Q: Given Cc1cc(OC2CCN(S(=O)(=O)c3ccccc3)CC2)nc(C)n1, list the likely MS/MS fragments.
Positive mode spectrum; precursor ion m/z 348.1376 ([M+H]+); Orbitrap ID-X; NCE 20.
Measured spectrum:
> 30 %: m/z 265.0640,224.0739,170.0270,125.0708
5–30 %: m/z 348.1373
≤ 5 %: m/z 141.0006
